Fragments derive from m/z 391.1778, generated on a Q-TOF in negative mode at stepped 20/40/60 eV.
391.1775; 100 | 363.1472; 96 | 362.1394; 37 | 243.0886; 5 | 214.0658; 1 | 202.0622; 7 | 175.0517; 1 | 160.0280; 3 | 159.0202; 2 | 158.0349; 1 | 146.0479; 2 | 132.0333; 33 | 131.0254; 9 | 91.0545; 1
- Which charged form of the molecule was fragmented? [M-H]-
- Monoisotopic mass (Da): 392.1848
- Formula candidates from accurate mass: C22H24N4O3 (+0.6 ppm), C19H31ClF2N2S (-3.5 ppm), C18H30ClFN2O4 (-7.0 ppm), C11H30Cl2N8O3 (+8.4 ppm), C19H25F5N2O (-9.3 ppm); 92 CHNOPSFCl formulas within 10 ppm
- Predicted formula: C22H24N4O3
- Main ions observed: 363.1472 C20H19N4O3-, 362.1394 C20H18N4O3-, 202.0622 C10H8N3O2-, 132.0333 C7H4N2O-, 131.0254 C7H3N2O-
- Moieties: amide; benzene ring; piperazine; imidazole
- SMILES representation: CCOc1nc2cc(C(=O)N3CCN(C(=O)c4ccc(C)cc4)CC3)ccc2[nH]1
